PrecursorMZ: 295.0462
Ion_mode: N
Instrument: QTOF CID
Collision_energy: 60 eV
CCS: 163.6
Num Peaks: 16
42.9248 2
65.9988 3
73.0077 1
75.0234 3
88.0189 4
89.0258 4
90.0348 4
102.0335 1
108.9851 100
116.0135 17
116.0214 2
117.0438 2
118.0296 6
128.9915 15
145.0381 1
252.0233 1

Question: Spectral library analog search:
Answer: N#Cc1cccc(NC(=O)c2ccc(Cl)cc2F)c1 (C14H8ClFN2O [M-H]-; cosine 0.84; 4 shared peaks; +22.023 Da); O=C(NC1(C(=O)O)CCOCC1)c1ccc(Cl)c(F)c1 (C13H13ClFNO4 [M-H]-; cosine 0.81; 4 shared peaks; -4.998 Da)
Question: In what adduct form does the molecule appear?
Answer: [M-H]-
Question: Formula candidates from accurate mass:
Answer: C14H11ClF2N2O (+2.3 ppm), C9H17ClF3O3P (-7.2 ppm), C17H12O3S (+9.3 ppm); 58 CHNOPSFCl formulas within 10 ppm
Question: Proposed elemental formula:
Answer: C14H11ClF2N2O
Question: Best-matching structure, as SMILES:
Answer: NC(=O)c1ccc(NCc2ccc(Cl)c(F)c2)cc1F
